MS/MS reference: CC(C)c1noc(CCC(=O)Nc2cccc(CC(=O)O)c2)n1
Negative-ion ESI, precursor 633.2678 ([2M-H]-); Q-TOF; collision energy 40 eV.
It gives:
* 83.0613(13) (C4H7N2-)
* 124.0762(5) (C7H10NO-)
* 160.0761(7) (C10H10NO-)
* 188.0715(100) (C11H10NO2-)
* 203.0823(4)
* 272.1401(62) (C15H18N3O2-)
* 316.1308(6) (C16H18N3O4-)
Ion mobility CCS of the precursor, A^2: 249.3
